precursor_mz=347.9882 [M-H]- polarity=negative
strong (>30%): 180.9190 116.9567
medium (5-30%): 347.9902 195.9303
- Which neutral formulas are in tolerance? C9H5F6N3O3S (-0.3 ppm), C11H12ClN3O4S2 (-0.9 ppm), C11H4ClN7O5 (-2.2 ppm); 115 CHNOPSFCl formulas within 10 ppm
- Composition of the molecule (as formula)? C11H12ClN3O4S2
- Fragment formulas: 195.9303 C4H3ClNO2S2-, 180.9190 C4H2ClO2S2-, 116.9567 C4H2ClS-
- Structure, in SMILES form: Cc1c(C(NS(=O)(=O)c2ccc(Cl)s2)C(=O)O)cnn1C
- Instrument: Bruker timsTOF Pro 2
- Collision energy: 20 eV
- Collision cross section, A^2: 168.9
